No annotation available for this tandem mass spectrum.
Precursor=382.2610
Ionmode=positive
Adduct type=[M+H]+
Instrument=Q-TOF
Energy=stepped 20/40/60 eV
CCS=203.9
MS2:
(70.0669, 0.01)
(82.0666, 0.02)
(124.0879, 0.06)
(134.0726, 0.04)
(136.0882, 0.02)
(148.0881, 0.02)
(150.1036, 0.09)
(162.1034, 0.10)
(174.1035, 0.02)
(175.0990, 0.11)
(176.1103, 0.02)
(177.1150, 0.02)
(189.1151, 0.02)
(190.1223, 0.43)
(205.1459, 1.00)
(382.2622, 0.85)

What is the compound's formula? C22H31N5O
Substructure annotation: amide; tertiary amine; aniline nitrogen; benzene ring; piperazine; pyrazole
Tentative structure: CC(C)N(Cc1ccccc1)C(=O)CN1CCN(c2cc(C3CC3)n[nH]2)CC1
